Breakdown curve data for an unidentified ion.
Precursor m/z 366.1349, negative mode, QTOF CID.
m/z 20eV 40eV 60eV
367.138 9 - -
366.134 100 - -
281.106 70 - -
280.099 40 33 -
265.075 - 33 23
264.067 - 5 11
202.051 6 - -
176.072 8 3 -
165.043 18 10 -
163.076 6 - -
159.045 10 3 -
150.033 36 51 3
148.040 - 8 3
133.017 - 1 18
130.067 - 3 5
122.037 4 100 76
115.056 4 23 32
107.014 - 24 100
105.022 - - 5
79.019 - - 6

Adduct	[M-H]-
Formula	C21H21NO5
Smiles	C=CCOc1ccc(C(=O)NC2(C(=O)O)Cc3ccccc3C2)cc1OC
